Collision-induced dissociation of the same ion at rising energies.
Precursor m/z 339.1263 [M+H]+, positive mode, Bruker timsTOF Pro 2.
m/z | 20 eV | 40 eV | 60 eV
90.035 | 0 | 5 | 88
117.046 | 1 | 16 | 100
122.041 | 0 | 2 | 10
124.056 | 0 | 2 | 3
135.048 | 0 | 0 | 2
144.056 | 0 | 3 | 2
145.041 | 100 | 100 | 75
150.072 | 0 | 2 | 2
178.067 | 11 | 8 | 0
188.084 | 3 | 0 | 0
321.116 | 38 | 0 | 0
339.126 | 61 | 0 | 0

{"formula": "C18H15FN4O2", "smiles": "Fc1ccccc1N1CCC(NC(=O)c2cccc3cn[nH]c23)C1=O"}
